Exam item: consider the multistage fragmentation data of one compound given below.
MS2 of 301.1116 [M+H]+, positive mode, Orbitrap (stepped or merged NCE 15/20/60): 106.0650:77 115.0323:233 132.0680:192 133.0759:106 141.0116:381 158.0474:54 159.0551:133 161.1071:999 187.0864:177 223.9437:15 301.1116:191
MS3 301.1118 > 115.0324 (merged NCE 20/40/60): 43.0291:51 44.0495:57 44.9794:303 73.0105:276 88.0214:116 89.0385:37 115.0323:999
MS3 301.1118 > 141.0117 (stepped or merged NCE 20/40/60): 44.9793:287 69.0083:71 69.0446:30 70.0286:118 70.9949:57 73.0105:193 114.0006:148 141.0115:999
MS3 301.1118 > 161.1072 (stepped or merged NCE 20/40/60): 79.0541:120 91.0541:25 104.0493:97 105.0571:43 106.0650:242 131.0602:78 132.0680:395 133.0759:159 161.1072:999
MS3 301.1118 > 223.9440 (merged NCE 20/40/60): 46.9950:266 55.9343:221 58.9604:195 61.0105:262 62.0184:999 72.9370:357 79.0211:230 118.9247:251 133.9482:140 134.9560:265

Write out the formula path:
C15H17N4OS+ -(C11H10N2O)-> C4H7N2S+
C15H17N4OS+ -(C10H12N2)-> C5H5N2OS+
C15H17N4OS+ -(C5H4N2OS)-> C10H13N2+
- What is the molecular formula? C15H16N4OS
- Candidate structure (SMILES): CCn1cc(NC(=O)Nc2nc(C)cs2)c2ccccc21
